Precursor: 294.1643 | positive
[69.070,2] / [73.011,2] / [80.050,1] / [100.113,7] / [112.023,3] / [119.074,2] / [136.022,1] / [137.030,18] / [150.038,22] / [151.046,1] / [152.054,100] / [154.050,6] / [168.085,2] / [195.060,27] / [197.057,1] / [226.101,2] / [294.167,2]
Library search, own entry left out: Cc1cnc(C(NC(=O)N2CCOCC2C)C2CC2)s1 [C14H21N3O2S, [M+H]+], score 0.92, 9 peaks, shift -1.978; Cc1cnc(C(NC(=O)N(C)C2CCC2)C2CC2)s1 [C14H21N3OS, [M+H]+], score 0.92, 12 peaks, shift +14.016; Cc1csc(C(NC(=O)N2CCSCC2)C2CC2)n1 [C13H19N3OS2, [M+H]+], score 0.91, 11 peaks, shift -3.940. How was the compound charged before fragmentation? [M+H]+. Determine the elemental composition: C15H23N3OS. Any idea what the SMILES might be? Cc1cnc(C(NC(=O)N(C)C(C)C2CC2)C2CC2)s1. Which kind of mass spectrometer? Bruker timsTOF Pro 2. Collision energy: stepped 20/40/60 eV. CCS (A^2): 170.3.
